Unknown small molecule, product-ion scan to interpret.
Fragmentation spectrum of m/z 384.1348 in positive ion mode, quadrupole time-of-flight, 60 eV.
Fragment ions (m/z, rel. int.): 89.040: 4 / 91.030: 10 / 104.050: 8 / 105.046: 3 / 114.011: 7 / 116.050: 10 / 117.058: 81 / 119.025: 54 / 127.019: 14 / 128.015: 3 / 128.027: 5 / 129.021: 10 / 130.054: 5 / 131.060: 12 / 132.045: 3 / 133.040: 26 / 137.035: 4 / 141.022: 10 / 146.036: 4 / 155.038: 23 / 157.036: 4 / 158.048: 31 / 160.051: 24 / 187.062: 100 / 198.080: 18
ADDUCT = [M+H]+
FORMULA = C18H18ClN7O
SMILES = O=C(Nc1ccc(-n2cccn2)nc1)N1CCN(c2ccncc2Cl)CC1
